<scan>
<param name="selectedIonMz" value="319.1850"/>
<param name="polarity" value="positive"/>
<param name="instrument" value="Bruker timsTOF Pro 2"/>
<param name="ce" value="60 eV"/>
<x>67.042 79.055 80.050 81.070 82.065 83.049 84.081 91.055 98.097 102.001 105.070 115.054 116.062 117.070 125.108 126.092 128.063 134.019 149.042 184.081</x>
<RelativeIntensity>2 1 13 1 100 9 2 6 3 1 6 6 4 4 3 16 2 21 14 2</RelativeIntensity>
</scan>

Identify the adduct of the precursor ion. [M+H]+. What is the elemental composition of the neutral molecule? C18H26N2OS. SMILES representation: CC1SCCN(C(=O)CC2CCNCC2)C1c1ccccc1.
